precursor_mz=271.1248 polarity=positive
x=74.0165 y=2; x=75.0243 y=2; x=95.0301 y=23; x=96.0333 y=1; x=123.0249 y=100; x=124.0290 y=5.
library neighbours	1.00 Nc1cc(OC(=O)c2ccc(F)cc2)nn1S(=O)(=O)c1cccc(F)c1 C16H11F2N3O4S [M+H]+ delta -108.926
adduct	[M+H]+
formula	C16H15FN2O
smiles	O=C(c1ccccc1F)N(Cc1ccccn1)C1CC1
instrument	Bruker timsTOF Pro 2
collision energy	40 eV
ccs	157.2
